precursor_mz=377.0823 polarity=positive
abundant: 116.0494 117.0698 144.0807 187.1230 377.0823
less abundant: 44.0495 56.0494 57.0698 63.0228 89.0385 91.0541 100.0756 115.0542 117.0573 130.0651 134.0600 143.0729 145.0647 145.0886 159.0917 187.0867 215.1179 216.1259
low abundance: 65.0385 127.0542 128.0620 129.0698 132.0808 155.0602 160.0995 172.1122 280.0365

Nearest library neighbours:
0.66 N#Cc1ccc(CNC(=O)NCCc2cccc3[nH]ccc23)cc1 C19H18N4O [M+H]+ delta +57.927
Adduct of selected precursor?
[M+H]+
Neutral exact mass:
376.0745
What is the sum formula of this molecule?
C19H18Cl2N2O2
Assign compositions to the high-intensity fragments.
187.1230 C12H15N2+, 144.0807 C10H10N+, 117.0698 C9H9+, 116.0494 C8H6N+, 89.0385 C7H5+
Neutral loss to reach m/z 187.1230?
C7H4Cl2O2
Structural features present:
amide, benzene ring, aryl chloride
Please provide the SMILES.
CC(Oc1ccc(Cl)cc1Cl)C(=O)NN=C1CCCc2ccccc21
MS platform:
Orbitrap ID-X, MSn scans merged into one pseudo-MS2
Which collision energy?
stepped or merged NCE 20/30/40/60
